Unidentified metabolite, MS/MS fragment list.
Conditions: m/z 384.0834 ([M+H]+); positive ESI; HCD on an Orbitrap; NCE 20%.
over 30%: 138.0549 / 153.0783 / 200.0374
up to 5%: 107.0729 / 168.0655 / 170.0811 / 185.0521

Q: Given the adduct [M+H]+, what is the neutral mass? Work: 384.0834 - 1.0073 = 383.0761 Da.
Formula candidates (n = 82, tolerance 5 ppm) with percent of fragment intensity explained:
C11H13N9O5S +0.2 ppm, 100%
C11H10F5N7O3 -1.1 ppm, 100%
C16H15F2N3O4S +2.6 ppm, 100%
Both C16H15F2N3O4S and C11H13N9O5S account for the product ions equally. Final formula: C16H15F2N3O4S (+2.6 ppm, RDBE 10).
Main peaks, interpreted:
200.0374 C8H10NO3S+, loss of C8H6F2N2O
153.0783 C8H11NO2+, loss of C8H5F2N2O2S
138.0549 C7H8NO2+, loss of C9H8F2N2O2S
107.0729 C7H9N+, loss of C9H7F2N2O4S
These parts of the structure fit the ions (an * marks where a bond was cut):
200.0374 *[S+]([O-])Cc1nccc(OC)c1OC
153.0783 *Cc1nccc(OC)c1OC
138.0549 *c1nccc(OC)c1OC
What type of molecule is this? Benzimidazoles / Sulfinylbenzimidazoles
Solution: pantoprazole (C16H15F2N3O4S), SMILES COc1ccnc(C[S+]([O-])c2nc3ccc(OC(F)F)cc3[nH]2)c1OC.
